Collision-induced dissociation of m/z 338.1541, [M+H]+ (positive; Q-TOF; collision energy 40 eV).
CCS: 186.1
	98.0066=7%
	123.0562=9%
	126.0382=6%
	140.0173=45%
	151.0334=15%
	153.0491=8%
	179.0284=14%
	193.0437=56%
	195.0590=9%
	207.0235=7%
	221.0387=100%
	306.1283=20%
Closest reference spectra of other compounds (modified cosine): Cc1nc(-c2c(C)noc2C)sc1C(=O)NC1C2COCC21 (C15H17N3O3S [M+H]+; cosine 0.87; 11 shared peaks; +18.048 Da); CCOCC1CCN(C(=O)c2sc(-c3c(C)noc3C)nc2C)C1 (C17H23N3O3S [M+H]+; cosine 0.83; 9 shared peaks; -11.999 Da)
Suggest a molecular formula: C16H23N3O3S
Note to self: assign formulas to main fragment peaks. 306.1283 C15H20N3O2S+, 221.0387 C10H9N2O2S+, 195.0590 C9H11N2OS+, 193.0437 C9H9N2OS+, 179.0284 C8H7N2OS+, 153.0491 C7H9N2S+, 151.0334 C7H7N2S+, 140.0173 C6H6NOS+
What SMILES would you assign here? C(NC(=O)c1sc(-c2c(C)noc2C)nc1C)C(C)(CC)OC
